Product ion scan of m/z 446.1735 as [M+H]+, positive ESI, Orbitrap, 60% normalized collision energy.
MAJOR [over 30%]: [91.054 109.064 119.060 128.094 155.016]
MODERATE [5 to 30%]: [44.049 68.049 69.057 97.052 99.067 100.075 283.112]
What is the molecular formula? C22H27N3O5S
Assigned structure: CCOc1ccccc1NC(=O)N1CC2CN(S(=O)(=O)c3ccc(C)cc3)CC(C1)O2
